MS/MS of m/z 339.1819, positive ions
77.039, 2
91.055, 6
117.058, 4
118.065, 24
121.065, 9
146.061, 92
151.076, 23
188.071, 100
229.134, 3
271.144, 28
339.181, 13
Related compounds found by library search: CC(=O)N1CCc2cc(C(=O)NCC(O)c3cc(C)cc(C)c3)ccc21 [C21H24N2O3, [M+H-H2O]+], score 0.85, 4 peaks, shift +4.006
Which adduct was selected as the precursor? [M+H]+
Q: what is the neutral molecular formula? C19H22N4O2
Fragment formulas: 271.144 C16H19N2O2+, 188.071 C11H10NO2+, 146.061 C9H8NO+, 118.065 C8H8N+, 91.055 C7H7+
double_bond_equivalents: 11
Give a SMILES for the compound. CC(=O)N1CCc2cc(C(=O)N3CCCC3Cn3cccn3)ccc21
Which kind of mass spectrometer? Bruker timsTOF Pro 2
Energy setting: 20/40/60 eV combined
Collision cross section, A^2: 186.3
